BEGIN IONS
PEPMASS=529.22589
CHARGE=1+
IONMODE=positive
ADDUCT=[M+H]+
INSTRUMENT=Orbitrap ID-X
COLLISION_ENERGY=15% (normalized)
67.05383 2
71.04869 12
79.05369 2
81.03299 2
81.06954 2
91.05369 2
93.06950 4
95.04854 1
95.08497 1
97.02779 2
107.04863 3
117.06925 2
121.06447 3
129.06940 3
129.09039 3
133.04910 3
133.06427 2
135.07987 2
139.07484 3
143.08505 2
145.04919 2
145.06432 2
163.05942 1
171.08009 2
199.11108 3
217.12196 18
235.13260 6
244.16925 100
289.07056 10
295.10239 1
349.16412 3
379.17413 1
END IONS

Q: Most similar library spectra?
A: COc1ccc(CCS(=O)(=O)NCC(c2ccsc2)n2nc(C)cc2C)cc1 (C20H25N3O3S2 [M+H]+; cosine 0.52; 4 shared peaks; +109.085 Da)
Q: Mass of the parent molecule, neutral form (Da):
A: 528.2207
Q: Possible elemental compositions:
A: C25H36O12 (-3.9 ppm), C16H38FN4O12P (-4.1 ppm), C18H38ClN8O4PS (+4.4 ppm); 194 CHNOPSFCl formulas within 5 ppm
Q: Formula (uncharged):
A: C25H36O12
